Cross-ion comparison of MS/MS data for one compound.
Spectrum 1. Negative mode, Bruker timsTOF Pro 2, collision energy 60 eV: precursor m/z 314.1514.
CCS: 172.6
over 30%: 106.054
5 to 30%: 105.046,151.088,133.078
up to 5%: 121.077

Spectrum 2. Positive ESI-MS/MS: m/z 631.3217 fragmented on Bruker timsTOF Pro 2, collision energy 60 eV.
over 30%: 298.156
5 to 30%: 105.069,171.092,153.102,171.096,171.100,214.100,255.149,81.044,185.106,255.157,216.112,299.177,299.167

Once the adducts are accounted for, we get 315.1587 from 314.1514 as [M-H]-; 315.1572 from 631.3217 as [2M+H]+.
FORMULA: C17H21N3O3
FRAGMENTS: from the [M-H]- precursor, 151.088 C8H11N2O-, 133.078 C8H9N2-, 106.054 C6H6N2-, 105.046 C6H5N2-
SMILES: O=C(NCc1cccc(CO)c1)C1CCCOC1c1cn[nH]c1
